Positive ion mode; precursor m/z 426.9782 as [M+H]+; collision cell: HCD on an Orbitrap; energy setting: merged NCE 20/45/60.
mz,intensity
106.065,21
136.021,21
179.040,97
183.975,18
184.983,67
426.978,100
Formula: C16H15BrN2O3S2. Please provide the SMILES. CCc1cc(-c2csc(S(=O)(=O)Nc3ccc(C)cc3Br)c2)on1. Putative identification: N-(2-bromo-4-methylphenyl)-4-(3-ethyl-1,2-oxazol-5-yl)thiophene-2-sulfonamide.
